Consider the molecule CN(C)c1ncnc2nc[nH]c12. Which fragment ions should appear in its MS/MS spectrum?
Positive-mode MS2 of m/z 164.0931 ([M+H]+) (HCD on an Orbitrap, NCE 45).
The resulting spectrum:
164.0932:100[C7H10N5+] 121.0507:33[C5H5N4+] 120.0429:29[C5H4N4+] 149.0695:23[C6H7N5+] 71.0601:16 94.0397:14 162.0775:14 123.0662:11
